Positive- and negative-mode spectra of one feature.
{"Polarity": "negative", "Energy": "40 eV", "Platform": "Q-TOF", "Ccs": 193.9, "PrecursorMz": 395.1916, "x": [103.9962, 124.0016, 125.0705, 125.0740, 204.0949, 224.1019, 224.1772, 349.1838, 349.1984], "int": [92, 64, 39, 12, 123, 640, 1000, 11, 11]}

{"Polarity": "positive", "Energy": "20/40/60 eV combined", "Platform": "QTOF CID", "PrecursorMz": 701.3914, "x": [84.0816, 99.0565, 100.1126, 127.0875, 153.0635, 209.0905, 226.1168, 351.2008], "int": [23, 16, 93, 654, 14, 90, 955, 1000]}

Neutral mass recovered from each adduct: 350.1934 from 395.1916 as [M+HCOO]-, 350.1921 from 701.3914 as [2M+H]+.
formula	C15H25F3N4O2
fragments	from the [M+HCOO]- precursor, 224.1772 C12H22N3O-, 224.1019 C8H13F3N3O-, 204.0949 C8H12F2N3O-, 125.0705 C6H9N2O-, 124.0016 C3HF3NO-
smiles	C1CCC(NC(=O)NC2CCN(C(=O)NCC(F)(F)F)CC2)CC1
name	4-[(cyclohexylcarbamoyl)amino]-N-(2,2,2-trifluoroethyl)piperidine-1-carboxamide
